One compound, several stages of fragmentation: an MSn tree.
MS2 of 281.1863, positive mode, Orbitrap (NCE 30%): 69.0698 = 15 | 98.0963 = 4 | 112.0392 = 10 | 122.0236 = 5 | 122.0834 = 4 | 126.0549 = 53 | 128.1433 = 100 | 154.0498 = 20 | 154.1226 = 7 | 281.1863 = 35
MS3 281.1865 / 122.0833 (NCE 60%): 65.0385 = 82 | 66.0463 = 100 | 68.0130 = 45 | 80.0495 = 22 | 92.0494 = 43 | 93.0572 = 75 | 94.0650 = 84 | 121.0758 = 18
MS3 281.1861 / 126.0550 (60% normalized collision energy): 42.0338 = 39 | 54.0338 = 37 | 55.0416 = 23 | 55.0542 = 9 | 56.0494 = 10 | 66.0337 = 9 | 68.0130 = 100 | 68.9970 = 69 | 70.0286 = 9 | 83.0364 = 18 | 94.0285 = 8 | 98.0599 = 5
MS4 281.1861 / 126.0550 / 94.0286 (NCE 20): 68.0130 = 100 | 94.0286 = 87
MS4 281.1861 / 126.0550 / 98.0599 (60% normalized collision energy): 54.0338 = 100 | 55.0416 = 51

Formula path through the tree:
C15H25N2O3+, minus C8H15O3 gives C7H10N2+
C15H25N2O3+, minus C9H17NO gives C6H8NO2+, minus CH4O gives C5H4NO+
C15H25N2O3+, minus C9H17NO gives C6H8NO2+, minus CO gives C5H8NO+
So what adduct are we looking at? [M+H]+. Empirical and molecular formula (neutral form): C15H24N2O3. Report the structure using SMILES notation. CCC1CCCN(C(=O)CCc2cc(OC)no2)CC1. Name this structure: 1-(4-ethylazepan-1-yl)-3-(3-methoxy-1,2-oxazol-5-yl)propan-1-one.
